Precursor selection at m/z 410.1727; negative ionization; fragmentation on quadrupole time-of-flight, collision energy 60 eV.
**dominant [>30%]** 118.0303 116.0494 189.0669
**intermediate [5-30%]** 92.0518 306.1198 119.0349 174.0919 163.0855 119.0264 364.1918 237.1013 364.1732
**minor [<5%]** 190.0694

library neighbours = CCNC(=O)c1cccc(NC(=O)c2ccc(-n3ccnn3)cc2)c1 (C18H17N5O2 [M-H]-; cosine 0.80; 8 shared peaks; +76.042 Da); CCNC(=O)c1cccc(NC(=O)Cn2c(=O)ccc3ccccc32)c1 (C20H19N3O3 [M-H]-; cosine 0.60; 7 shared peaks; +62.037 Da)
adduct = [M+HCOO]-
candidate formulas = C21H23N3O3 (+1.5 ppm), C18H27ClF3NO (+3.2 ppm), C13H27F4N3O2S (-4.1 ppm), C16H29F2N3S2 (-7.1 ppm); 55 CHNOPSFCl formulas within 10 ppm
formula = C21H23N3O3
precursor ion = C22H24N3O5-
smiles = CCNC(=O)c1cccc(NC(=O)c2ccc3c(c2)CCN3C(=O)CC)c1
